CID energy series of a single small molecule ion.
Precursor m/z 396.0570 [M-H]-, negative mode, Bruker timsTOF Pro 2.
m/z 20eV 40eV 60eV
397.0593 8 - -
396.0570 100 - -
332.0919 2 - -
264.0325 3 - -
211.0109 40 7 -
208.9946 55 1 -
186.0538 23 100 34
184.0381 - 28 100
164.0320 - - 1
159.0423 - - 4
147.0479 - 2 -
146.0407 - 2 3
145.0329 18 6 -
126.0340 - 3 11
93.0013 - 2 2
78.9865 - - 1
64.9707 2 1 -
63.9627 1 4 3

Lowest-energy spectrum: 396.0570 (C15H17F3NO4S2-) on top. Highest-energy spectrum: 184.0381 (C9H5F3N-) on top.
1. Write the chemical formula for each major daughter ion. 211.0109 C6H11O4S2-; 208.9946 C6H9O4S2-; 186.0538 C9H7F3N-; 184.0381 C9H5F3N-; 145.0329 C6H9O2S-
2. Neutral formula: C15H18F3NO4S2
3. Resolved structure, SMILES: O=S1(=O)CCCC(CS(=O)(=O)N2CCc3c2cccc3C(F)(F)F)C1
